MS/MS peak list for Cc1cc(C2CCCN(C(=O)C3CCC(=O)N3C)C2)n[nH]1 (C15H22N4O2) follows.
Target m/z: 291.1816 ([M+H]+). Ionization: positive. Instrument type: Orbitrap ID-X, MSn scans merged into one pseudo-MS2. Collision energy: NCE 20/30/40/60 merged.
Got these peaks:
"Peak m/z","intensity","label"
"42.0338","0.21","C2H4N+"
"70.0650","0.21","C4H8N+"
"95.0603","0.21","C5H7N2+"
"97.0760","0.23","C5H9N2+"
"98.0599","0.77","C5H8NO+"
"137.1073","0.10","C8H13N2+"
"166.1339","1.00","C9H16N3+"
"291.1818","0.36","C15H23N4O2+"
